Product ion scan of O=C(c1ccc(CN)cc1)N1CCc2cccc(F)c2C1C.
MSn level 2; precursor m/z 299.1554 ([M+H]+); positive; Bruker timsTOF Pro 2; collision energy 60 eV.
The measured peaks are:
strong (>30%): 77.039 [C6H5+] 89.039 [C7H5+] 105.034 [C7H5O+] 109.045 [C7H6F+]
medium (5-30%): 79.054 [C6H7+] 91.055 [C7H7+] 106.066 [C7H8N+] 116.050 [C8H6N+] 128.062 [C10H8+] 133.046 [C9H6F+] 134.058
weak (<5%): 83.030 104.049 [C7H6N+] 127.055 [C10H7+] 129.070 [C10H9+]
